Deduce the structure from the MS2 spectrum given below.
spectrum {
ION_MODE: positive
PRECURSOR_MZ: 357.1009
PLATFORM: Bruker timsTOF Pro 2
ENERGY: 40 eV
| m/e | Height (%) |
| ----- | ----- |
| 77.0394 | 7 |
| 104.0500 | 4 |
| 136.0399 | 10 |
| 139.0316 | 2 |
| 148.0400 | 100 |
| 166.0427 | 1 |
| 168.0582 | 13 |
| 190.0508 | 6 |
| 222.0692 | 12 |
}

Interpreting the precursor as [M+H]+ gives M = 357.1009 - 1.0073, i.e. 356.0936 Da.
Formula: C19H17ClN2O3, +2.4 ppm, RDBE 12 (one of 118 candidates at 10 ppm).
Product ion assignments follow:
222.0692 C12H13ClNO+, loss of C7H5NO2
190.0508 C10H8NO3+, loss of C9H10ClN
168.0582 C9H11ClN+, loss of C10H7NO3
148.0400 C8H6NO2+, loss of C11H12ClNO
136.0399 C7H6NO2+, loss of C12H12ClNO
104.0500 C7H6N+, loss of C12H12ClNO3
77.0394 C6H5+, loss of C13H13ClN2O3; phenyl
Answer: C19H17ClN2O3, O=C(CCn1c(=O)oc2ccccc21)N1CCc2ccc(Cl)cc2C1
